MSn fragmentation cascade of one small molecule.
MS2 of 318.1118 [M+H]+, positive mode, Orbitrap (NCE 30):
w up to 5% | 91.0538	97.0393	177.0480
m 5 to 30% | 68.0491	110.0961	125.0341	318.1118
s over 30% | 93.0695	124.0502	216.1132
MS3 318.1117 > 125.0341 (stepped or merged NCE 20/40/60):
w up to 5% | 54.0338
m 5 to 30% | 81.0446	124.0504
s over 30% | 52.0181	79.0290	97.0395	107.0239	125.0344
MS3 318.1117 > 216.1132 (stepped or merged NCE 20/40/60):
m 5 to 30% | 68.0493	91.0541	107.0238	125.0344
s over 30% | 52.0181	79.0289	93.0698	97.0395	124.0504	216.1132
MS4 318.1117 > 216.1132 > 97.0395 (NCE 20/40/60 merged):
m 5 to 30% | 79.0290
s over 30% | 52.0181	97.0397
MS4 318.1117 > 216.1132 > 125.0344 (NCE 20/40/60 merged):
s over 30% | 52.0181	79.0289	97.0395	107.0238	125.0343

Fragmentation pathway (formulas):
C15H17ClN5O+ -(C3H3ClN2)-> C12H14N3O+
formula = C15H16ClN5O
smiles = O=C(c1cnccn1)N1C2CCC1CC(n1cc(Cl)cn1)C2
